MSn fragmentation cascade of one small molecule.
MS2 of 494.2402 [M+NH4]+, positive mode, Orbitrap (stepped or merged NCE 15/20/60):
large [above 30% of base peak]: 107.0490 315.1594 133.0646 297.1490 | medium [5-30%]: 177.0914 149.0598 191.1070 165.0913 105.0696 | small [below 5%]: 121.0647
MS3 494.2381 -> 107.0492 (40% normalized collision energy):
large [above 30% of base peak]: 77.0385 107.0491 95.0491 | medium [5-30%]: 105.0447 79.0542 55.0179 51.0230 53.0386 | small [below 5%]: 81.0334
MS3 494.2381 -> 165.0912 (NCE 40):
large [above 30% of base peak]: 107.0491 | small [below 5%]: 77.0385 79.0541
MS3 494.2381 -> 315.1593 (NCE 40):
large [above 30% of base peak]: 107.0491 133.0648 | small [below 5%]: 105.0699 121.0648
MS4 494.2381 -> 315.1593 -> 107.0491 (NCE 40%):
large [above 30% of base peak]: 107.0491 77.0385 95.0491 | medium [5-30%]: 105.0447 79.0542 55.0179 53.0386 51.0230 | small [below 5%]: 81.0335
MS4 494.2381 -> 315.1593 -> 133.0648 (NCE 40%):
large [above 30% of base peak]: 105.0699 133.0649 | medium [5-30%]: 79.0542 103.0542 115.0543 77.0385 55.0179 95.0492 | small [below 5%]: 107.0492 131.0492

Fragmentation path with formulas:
C25H36NO9+ -(C18H29NO8)-> C7H7O+
C25H36NO9+ -(C15H23NO7)-> C10H13O2+
C25H36NO9+ -(C6H13NO5)-> C19H23O4+ -(C12H16O3)-> C7H7O+
C25H36NO9+ -(C6H13NO5)-> C19H23O4+ -(C10H14O3)-> C9H9O+
Question: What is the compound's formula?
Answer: C25H32O9
Question: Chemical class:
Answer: Linear diarylheptanoids
Question: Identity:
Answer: 1,7-bis(4-hydroxyphenyl)-5-[(2R,3R,4S,5S,6R)-3,4,5-trihydroxy-6-(hydroxymethyl)oxan-2-yl]oxyheptan-3-one
Question: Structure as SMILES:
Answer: O=C(CCc1ccc(O)cc1)CC(CCc1ccc(O)cc1)OC1OC(CO)C(O)C(O)C1O
Question: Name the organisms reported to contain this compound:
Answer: Betula platyphylla, Betula pendula, Alnus japonica and 11 more
